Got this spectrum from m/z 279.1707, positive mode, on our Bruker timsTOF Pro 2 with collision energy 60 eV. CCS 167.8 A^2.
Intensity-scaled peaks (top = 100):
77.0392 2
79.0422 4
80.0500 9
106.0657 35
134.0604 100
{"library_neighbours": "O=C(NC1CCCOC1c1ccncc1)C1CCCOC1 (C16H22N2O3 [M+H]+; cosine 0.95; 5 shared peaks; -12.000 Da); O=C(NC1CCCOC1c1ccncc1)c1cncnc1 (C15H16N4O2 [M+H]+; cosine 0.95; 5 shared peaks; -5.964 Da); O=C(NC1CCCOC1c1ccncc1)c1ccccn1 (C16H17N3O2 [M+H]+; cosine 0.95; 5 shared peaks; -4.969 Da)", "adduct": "[M+H]+", "neutral_mass": "278.1630", "formula": "C15H22N2O3", "fragments": "134.0604 C8H8NO+, 106.0657 C7H8N+, 80.0500 C5H6N+, 79.0422 C5H5N+", "smiles": "CC(C)C(O)C(=O)NC1CCCOC1c1ccncc1"}
